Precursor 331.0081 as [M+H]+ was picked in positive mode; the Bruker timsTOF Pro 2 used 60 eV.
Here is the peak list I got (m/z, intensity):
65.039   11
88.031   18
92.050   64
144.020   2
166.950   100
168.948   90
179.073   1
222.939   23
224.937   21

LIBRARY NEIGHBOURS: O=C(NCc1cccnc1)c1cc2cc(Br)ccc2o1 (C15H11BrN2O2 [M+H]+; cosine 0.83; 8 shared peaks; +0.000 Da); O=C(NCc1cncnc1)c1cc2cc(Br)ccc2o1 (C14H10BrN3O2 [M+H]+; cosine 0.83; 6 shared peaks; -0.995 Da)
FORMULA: C15H11BrN2O2
RDBE: 11
SMILES: O=C(NCc1ccccn1)c1cc2cc(Br)ccc2o1
